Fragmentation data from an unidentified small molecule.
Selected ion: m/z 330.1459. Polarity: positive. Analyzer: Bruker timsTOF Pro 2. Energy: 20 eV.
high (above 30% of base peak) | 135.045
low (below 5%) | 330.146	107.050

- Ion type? [M+H]+
- Do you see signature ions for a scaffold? 135.045 = methylenedioxybenzyl or methoxybenzoyl
- Based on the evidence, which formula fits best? C17H19N3O4
- Compute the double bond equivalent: 10
- Does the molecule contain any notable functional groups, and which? amide; methoxy; benzene ring; piperazine
- Annotated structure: COc1cccc(C(=O)N2CCN(C(=O)c3conc3C)CC2)c1
